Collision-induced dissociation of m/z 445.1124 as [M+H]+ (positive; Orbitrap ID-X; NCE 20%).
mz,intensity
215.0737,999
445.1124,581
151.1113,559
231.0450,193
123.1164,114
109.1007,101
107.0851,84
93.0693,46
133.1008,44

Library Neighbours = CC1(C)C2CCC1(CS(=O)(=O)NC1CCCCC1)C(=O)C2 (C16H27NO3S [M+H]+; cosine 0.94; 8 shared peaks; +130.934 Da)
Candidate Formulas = C14H29ClF3N2O2PS2 (+0.6 ppm), C10H27Cl2N6O7P (-1.0 ppm), C13H25ClF4N4O2S2 (+1.7 ppm), C20H26Cl2N2O3S (+2.3 ppm), C17H14F2N10OS (+2.3 ppm); 172 CHNOPSFCl formulas within 5 ppm
Formula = C20H26Cl2N2O3S
Smiles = CC1(C)C2CCC1(CS(=O)(=O)N1CCN(c3cc(Cl)ccc3Cl)CC1)C(=O)C2
